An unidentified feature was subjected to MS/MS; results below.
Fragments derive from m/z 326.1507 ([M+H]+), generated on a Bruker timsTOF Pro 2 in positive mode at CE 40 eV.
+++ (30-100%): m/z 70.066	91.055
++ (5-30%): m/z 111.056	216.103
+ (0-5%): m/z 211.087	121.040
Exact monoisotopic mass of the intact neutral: 325.1426
What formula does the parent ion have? C18H20N3O3+
Can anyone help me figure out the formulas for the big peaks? 216.103 C13H14NO2+; 211.087 C13H11N2O+; 111.056 C5H7N2O+; 91.055 C7H7+; 70.066 C4H8N+
Interpret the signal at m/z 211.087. C13H11N2O+
Anyone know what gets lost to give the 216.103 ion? C5H6N2O
Motif-indicating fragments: 91.055 = benzyl/tropylium, 70.066 = pyrrolinium (proline/pyrrolidine immonium)
Which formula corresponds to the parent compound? C18H19N3O3
Ring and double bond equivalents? 11
Which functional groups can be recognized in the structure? amide; phenol; benzene ring; pyridine; pyrrolidine
Annotated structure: O=C(Nc1ncccc1O)C1CCCN1C(=O)Cc1ccccc1
